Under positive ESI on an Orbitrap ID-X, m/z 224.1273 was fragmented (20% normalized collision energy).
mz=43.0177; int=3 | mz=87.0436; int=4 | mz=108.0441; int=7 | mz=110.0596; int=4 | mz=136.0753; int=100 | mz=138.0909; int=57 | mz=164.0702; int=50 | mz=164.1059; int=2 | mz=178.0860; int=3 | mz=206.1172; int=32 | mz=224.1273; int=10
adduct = [M+H]+
formula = C12H17NO3
precursor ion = C12H18NO3+
fragments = 164.0702 C9H10NO2+, 138.0909 C8H12NO+, 136.0753 C8H10NO+
groups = amide, alcohol, benzene ring
name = Bucetin
smiles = CCOc1ccc(NC(=O)CC(C)O)cc1
